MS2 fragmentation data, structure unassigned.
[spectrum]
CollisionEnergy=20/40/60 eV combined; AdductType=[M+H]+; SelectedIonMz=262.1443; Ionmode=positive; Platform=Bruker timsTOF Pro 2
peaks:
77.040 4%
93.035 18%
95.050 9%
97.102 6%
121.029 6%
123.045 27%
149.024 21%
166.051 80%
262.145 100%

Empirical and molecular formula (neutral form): C15H19NO3. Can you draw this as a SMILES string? CC1(C)CCCC1NC(=O)c1ccc2c(c1)OCO2.
